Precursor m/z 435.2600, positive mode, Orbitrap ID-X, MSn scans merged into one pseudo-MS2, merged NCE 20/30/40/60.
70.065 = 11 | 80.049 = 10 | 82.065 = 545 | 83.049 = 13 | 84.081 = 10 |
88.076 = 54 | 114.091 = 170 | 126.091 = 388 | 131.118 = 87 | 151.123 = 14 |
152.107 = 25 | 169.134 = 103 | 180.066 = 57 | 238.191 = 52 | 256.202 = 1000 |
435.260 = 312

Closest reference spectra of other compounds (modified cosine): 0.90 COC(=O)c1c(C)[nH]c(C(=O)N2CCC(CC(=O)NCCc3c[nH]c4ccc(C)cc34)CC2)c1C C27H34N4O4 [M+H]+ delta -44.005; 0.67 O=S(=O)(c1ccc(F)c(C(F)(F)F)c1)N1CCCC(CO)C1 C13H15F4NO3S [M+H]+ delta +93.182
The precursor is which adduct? [M+H]+
Possible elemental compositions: C22H34N4O5 (-0.5 ppm), C21H38O9 (+2.6 ppm), C17H35ClF4N6 (-4.7 ppm); 39 CHNOPSFCl formulas within 5 ppm
Top-ranked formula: C22H34N4O5
Peak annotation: 256.202 C13H26N3O2+; 180.066 C9H10NO3+; 169.134 C9H17N2O+; 131.118 C6H15N2O+; 126.091 C7H12NO+; 114.091 C6H12NO+; 88.076 C4H10NO+; 82.065 C5H8N+
Tentative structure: COC(=O)c1c(C)[nH]c(C(=O)N2CCC(CC(=O)NCCN3CCOCC3)CC2)c1C
